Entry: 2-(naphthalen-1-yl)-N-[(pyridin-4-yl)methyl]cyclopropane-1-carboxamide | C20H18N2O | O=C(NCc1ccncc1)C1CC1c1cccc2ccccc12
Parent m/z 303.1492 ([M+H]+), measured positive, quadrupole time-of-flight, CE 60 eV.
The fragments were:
80.050	20	C5H6N+
93.058	29	C6H7N+
151.055	42	C12H7+
152.063	97	C12H8+
165.071	100	C13H9+
167.085	29	C13H11+
176.063	79	C14H8+
177.070	58	C14H9+
CCS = 182.4
